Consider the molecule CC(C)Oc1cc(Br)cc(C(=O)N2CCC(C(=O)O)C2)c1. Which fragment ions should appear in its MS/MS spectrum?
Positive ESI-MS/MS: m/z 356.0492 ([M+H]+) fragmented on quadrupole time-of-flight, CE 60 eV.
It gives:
<peaks>
  116.9336,9
  142.9496,89 C5H4Br+
  170.9450,100 C6H4BrO+
  188.9550,3
  198.9408,56 C7H4BrO2+
</peaks>
